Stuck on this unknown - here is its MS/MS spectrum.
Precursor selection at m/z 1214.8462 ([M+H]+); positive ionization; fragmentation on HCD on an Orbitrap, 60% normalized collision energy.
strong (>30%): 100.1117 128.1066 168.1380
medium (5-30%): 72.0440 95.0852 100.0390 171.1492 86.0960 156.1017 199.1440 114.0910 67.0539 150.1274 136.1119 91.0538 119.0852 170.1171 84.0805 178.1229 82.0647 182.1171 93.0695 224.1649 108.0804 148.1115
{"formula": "C63H111N11O12", "smiles": "C=CC=CCC(C)C(O)C1C(=O)NC(CC)C(=O)N(C)CC(=O)N(C)C(CC(C)C)C(=O)NC(C(C)C)C(=O)N(C)C(CC(C)C)C(=O)NC(C)C(=O)NC(C)C(=O)N(C)C(CC(C)C)C(=O)N(C)C(CC(C)C)C(=O)N(C)C(C(C)C)C(=O)N1C", "name": "Voclosporin"}
